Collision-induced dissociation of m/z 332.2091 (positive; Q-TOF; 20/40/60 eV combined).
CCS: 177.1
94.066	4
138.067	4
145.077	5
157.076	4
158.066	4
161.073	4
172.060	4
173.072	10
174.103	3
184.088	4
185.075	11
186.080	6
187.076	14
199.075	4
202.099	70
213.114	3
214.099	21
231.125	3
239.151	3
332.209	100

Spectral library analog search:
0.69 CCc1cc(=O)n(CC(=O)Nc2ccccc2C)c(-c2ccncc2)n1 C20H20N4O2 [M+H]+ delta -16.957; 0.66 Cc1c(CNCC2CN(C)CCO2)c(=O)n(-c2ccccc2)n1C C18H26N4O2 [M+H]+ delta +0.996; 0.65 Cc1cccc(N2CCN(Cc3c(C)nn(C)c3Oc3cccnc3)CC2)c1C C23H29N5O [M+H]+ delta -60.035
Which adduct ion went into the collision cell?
[M+H]+
How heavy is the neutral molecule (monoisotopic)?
331.2008
Write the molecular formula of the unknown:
C17H25N5O2
Major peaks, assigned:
239.151 C11H19N4O2+; 214.099 C12H12N3O+; 202.099 C11H12N3O+; 173.072 C10H9N2O+; 161.073 C9H9N2O+; 145.077 C9H9N2+; 138.067 C6H8N3O+; 94.066 C6H8N+
Identify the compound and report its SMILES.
COC1CCN(Cc2cn(C)nc2C(=O)NCCc2ccc[nH]2)C1
